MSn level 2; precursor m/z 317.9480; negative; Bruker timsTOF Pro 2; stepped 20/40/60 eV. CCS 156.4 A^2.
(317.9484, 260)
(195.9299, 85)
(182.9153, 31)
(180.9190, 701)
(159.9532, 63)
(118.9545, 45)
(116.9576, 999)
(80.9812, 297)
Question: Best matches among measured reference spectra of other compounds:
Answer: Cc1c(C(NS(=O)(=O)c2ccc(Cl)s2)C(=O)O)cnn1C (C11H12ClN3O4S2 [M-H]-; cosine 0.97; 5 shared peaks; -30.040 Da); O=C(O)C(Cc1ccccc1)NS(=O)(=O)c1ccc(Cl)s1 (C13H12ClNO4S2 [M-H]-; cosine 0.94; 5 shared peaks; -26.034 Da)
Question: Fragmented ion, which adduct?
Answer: [M-H]-
Question: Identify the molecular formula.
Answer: C8H8ClF2NO4S2
Question: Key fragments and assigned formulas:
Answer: 195.9299 C4H3ClNO2S2-, 180.9190 C4H2ClO2S2-, 116.9576 C4H2ClS-
Question: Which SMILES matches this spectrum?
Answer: O=C(O)C(CC(F)F)NS(=O)(=O)c1ccc(Cl)s1
Question: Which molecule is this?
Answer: 2-(5-chlorothiophene-2-sulfonamido)-4,4-difluorobutanoic acid
